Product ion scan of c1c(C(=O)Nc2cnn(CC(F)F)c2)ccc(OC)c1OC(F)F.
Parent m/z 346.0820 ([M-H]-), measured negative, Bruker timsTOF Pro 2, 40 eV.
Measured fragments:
# STRONG, >30%
158.0187 186.0136 281.0618 [C12H9F2N3O3-]
# MEDIUM, 5-30%
108.0210 188.0354 212.0159 214.0383 [C11H6N2O3-] 216.0395 239.0272 280.0549 [C12H8F2N3O3-] 282.0502 330.0511 [C13H8F4N3O3-]
Collision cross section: 179.1
